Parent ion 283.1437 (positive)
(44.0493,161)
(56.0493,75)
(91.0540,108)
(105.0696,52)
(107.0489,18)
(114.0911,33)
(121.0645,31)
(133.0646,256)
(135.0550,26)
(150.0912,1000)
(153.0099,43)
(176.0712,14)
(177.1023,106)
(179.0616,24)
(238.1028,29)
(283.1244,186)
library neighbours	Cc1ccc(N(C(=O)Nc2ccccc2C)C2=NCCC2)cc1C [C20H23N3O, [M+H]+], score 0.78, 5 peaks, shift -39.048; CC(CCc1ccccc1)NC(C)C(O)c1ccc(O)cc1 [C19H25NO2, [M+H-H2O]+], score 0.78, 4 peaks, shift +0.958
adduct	[M+H]+
candidate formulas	C14H22ClF3 (+0.7 ppm), C17H18N2O2 (-1.4 ppm), C10H15FN8O (+4.0 ppm); 12 CHNOPSFCl formulas within 5 ppm
formula	C17H18N2O2
groups	urea; benzene ring
smiles	c12ccccc1OCCN(C(=O)NCc1ccccc1)C2
instrument	Orbitrap ID-X
collision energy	NCE 30%
